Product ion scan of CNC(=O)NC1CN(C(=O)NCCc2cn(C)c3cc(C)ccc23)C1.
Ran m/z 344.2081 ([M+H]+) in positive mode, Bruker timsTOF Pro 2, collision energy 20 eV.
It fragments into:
strong (>30%): 130.0980 [C5H12N3O+] 156.0774 [C6H10N3O2+] 172.1127 [C12H14N+]
medium (5-30%): 344.2085 [C18H26N5O2+] 113.0718 [C5H9N2O+]
weak (<5%): 215.1184 [C13H15N2O+]
